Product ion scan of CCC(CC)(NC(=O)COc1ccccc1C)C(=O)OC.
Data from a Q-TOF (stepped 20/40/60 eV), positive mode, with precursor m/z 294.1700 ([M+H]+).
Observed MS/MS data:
86.0968 85
91.0546 559
93.0702 46
98.0970 185
121.0652 295
130.1233 28
206.1545 217
234.1496 999
